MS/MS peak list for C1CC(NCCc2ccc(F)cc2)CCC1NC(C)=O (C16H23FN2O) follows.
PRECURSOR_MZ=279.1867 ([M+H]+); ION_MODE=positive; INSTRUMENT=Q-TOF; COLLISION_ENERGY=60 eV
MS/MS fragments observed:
strong (>30%): 77.039 79.055 81.070 [C6H9+] 103.055 [C8H7+] 123.061 [C8H8F+]
medium (5-30%): 98.097 [C6H12N+]
weak (<5%): 95.030 [C6H4F+] 97.045 [C6H6F+] 101.039 102.047 [C8H6+] 121.046 [C8H6F+]
